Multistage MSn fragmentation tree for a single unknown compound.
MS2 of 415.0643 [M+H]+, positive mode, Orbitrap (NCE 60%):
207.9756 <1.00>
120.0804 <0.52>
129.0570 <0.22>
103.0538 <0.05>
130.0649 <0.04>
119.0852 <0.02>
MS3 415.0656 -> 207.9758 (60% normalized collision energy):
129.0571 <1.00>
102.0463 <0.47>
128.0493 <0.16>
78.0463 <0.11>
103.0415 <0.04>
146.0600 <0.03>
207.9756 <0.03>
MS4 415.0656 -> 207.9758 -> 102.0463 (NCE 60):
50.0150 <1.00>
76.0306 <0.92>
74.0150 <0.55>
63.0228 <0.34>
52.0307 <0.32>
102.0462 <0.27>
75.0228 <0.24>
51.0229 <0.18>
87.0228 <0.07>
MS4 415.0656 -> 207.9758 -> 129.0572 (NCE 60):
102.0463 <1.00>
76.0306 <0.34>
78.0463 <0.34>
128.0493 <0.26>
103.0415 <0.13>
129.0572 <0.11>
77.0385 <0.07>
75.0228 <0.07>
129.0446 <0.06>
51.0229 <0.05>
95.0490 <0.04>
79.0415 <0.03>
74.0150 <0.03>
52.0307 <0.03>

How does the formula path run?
C20H20BrN2O3+ -(C11H13NO3)-> C9H7BrN+ -(CHBrN)-> C8H6+
C20H20BrN2O3+ -(C11H13NO3)-> C9H7BrN+ -(Br)-> C9H7N+
Molecular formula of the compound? C20H19BrN2O3
What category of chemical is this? Carboxylic acids and derivatives / Amino acids, peptides, and analogues
Translate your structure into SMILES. n1(CCC(=O)NC(Cc2ccccc2)C(=O)O)ccc2c(Br)cccc21
